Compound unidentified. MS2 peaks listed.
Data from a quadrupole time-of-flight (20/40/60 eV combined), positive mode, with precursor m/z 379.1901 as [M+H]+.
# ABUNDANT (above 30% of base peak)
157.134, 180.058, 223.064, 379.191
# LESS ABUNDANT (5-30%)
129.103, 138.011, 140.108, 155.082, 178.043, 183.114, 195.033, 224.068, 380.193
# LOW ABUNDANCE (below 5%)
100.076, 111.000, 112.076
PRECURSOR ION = C19H28ClN4O2+
FRAGMENTS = 223.064 C11H12ClN2O+, 180.058 C10H11ClN+, 157.134 C8H17N2O+
DIAGNOSTIC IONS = 100.076 = methylene-morpholinium
FORMULA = C19H27ClN4O2
GROUPS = tertiary amine, aniline nitrogen, urea, benzene ring, morpholine, pyrrolidine, aryl chloride
SMILES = c1cc(Cl)ccc1N1CCC(NC(=O)N2CCC(N3CCOCC3)C2)C1
